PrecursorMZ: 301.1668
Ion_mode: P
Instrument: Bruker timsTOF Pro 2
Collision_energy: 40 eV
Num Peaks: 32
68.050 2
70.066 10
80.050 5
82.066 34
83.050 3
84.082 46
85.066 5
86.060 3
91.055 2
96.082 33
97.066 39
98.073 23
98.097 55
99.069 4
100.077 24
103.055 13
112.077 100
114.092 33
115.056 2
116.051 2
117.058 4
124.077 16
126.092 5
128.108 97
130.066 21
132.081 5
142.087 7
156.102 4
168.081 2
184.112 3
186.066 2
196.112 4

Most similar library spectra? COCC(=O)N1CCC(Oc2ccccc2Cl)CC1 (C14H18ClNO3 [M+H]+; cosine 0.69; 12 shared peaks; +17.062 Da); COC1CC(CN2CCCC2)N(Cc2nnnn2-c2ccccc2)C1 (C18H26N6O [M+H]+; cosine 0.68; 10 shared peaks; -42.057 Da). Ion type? [M+H]+. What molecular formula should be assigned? C16H20N4O2. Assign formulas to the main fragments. 128.108 C7H14NO+; 112.077 C6H10NO+; 98.097 C6H12N+. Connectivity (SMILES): COCC1CCCN1C(=O)Cn1cc(-c2ccccc2)nn1.
